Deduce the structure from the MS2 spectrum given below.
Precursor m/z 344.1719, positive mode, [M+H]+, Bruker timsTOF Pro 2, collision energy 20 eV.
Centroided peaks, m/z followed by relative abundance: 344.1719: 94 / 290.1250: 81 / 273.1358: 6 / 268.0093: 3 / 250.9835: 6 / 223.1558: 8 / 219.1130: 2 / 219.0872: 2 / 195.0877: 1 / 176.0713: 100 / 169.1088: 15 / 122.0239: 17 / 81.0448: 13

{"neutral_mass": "343.1644", "formula": "C17H21N5O3", "smiles": "Cc1n[nH]c(C2CN(C(=O)c3ccc(OCC4CC4)nc3)CCO2)n1", "name": "4-[6-(cyclopropylmethoxy)pyridine-3-carbonyl]-2-(3-methyl-1H-1,2,4-triazol-5-yl)morpholine"}
